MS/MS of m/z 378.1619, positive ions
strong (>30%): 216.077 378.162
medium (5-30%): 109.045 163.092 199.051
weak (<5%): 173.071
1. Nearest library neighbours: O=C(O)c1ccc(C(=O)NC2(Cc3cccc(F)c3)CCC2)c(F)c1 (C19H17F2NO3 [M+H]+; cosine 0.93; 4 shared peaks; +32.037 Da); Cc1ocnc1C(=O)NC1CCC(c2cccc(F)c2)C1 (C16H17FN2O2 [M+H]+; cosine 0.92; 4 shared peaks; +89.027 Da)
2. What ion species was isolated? [M+H]+
3. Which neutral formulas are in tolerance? C16H25ClF5NO (+0.4 ppm), C22H20FN3O2 (+1.8 ppm), C12H27ClF2N5O2P (-3.4 ppm), C17H20F5N3O (+5.2 ppm), C16H28ClF4NS (-5.5 ppm); 96 CHNOPSFCl formulas within 10 ppm
4. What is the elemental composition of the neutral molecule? C22H20FN3O2
5. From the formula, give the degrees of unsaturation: 14
6. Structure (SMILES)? C1CC(Cc2cccc(F)c2)(NC(=O)c2cccc(Oc3cnccn3)c2)C1
7. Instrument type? Bruker timsTOF Pro 2
8. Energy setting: 20 eV
9. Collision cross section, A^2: 190.2
